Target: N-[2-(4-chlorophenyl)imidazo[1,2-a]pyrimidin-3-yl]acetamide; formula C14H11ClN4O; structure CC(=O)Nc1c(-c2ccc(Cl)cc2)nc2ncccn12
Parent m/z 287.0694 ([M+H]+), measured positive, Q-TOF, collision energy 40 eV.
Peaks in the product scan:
large (30-100%)	218.049
medium (5-30%)	79.029; 80.037; 106.040; 150.011; 165.022; 209.082 [C12H9N4+]; 210.090; 244.052; 245.059 [C12H10ClN4+]
small (0-5%)	140.026; 182.072
CCS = 163.7
